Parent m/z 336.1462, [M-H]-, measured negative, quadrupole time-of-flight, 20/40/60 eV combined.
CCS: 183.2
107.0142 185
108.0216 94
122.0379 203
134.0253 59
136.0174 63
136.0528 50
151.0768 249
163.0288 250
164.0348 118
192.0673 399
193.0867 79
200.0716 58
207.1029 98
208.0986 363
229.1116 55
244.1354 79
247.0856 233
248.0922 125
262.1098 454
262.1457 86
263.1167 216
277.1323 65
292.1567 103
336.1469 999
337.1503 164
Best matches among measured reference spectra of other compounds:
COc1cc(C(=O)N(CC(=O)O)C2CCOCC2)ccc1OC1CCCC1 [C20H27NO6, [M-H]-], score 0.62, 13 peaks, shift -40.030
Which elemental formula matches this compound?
C17H23NO6
Give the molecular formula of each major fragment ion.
262.1098 C14H16NO4-, 247.0856 C13H13NO4-, 208.0986 C11H14NO3-, 192.0673 C10H10NO3-, 151.0768 C9H11O2-
Connectivity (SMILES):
CCOc1cc(C(=O)N(CC(=O)O)C2CCOCC2)ccc1OC
